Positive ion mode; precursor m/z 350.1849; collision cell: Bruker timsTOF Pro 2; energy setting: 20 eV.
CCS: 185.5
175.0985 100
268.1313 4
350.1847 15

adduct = [M+H]+
neutral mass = 349.1763
formula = C17H19N9
smiles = Cn1ccnc1C(Nc1ncnc2c1ncn2C1CC1)c1nccn1C
